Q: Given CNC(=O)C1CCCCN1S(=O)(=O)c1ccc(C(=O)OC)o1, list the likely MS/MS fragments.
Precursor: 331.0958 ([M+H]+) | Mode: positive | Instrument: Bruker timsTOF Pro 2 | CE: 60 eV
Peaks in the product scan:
**SMALL PEAKS, below 5%** 83.0735 [C5H9N+] 93.9959 [CH4NO2S+] 106.0293 [C6H4NO+]
**MID-SIZE PEAKS, 5-30%** 69.0339 [C4H5O+] 82.0651 [C5H8N+] 120.0812 148.0758 152.0344 188.9853 [C6H5O5S+]
**BIG PEAKS, above 30% of base peak** 84.0810 [C5H10N+] 85.0285 [C4H5O2+] 113.0236 [C5H5O3+]
